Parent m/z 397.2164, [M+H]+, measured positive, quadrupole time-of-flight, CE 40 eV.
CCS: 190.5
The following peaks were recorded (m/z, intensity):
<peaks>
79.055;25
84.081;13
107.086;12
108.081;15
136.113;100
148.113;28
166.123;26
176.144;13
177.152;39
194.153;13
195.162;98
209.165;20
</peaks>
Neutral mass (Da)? 396.2083. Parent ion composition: C20H33N2O4S+. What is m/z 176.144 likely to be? C12H18N+. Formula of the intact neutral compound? C20H32N2O4S. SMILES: CC1(C)CN(S(=O)(=O)Cc2cc(C(C)(C)C)on2)CC2(CC3CCC2C3)O1.
